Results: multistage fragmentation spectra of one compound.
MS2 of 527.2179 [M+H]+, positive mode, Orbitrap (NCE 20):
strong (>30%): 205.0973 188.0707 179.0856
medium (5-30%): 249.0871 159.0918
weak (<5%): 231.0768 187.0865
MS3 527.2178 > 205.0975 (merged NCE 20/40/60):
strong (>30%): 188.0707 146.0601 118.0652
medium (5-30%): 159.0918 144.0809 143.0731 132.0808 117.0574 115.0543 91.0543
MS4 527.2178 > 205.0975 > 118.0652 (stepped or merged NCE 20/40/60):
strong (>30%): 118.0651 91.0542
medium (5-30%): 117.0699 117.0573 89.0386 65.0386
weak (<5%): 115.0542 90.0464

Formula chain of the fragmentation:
C31H31N2O6+ -(C20H18O4)-> C11H13N2O2+ -(C3H5NO2)-> C8H8N+
{"formula": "C31H30N2O6", "class": "Benzenoids / Fluorenes", "name": "Fmoc-D-Trp(Boc)-OH", "smiles": "CC(C)(C)OC(=O)n1cc(CC(NC(=O)OCC2c3ccccc3-c3ccccc32)C(=O)O)c2ccccc21"}
